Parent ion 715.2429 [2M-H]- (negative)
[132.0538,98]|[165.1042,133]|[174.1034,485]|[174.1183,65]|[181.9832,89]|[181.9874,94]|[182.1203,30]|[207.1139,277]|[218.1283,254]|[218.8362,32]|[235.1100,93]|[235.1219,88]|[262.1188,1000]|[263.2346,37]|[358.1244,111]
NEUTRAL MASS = 358.1253
FORMULA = C15H17F3N4O3
FRAGMENTS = 207.1139 C11H15N2O2-, 174.1034 C10H12N3-
SMILES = CC1Cc2c(nn(C)c2C(=O)NCc2cc(C(F)(F)F)no2)C(C)O1
INSTRUMENT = Bruker timsTOF Pro 2
COLLISION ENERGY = 60 eV
CCS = 249.3
